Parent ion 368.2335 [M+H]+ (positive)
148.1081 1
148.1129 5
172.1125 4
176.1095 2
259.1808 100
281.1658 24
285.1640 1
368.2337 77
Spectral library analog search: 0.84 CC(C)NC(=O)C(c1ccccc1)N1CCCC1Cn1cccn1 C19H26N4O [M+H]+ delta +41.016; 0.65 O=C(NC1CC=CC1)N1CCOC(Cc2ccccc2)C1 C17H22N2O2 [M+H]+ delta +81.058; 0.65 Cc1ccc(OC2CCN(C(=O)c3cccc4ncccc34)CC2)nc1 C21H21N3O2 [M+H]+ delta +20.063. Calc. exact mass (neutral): 367.2260. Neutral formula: C22H29N3O2. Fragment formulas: 281.1658 C18H21N2O+, 259.1808 C16H23N2O+, 172.1125 C12H14N+, 148.1129 C10H14N+. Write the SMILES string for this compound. Cc1cnccc1OC1CCN(C(C(=O)NC(C)C)c2ccccc2)CC1. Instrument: Bruker timsTOF Pro 2. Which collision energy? 20 eV. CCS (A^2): 196.5.
